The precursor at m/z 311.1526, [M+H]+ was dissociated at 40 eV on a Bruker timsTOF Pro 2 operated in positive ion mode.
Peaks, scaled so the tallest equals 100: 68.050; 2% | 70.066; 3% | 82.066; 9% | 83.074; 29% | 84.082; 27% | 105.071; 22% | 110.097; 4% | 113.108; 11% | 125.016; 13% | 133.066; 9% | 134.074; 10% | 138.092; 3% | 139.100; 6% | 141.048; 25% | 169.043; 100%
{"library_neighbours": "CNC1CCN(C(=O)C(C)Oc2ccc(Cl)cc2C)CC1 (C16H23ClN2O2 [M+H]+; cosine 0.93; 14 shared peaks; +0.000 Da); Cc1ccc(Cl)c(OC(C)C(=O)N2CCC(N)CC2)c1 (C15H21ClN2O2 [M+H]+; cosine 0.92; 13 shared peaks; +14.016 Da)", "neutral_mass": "310.1448", "formula": "C16H23ClN2O2", "smiles": "CNC1CCN(C(=O)C(C)Oc2cc(C)ccc2Cl)CC1"}
